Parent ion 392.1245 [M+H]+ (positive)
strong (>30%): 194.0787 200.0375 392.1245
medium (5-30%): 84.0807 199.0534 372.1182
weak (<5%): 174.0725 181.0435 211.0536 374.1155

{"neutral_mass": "391.1177", "formula": "C16H20F3N3O3S", "diagnostic_ions": "84.0807 = tetrahydropyridinium (piperidine type)", "groups": "amide; piperidine; thiazole; trifluoromethyl", "smiles": "O=C(NC1CCN(C(=O)CC(F)(F)F)CC1)c1csc(C2CCCO2)n1", "instrument": "Orbitrap ID-X", "collision_energy": "20% (normalized)"}
